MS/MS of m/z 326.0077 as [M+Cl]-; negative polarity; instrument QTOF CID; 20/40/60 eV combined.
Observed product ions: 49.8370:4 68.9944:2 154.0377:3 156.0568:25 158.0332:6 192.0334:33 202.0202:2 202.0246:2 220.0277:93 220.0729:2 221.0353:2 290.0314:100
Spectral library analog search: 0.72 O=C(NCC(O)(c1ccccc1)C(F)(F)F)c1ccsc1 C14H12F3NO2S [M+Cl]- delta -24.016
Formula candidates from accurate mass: C11H9ClF3N3O (-1.1 ppm), C11H14FNO3S2 (-5.5 ppm), C7H11F2NO9 (-6.5 ppm); 52 CHNOPSFCl formulas within 10 ppm
What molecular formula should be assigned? C11H9ClF3N3O
Give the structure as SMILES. C(F)(F)(F)C(O)CNc1ccc2cc(Cl)cnc2n1
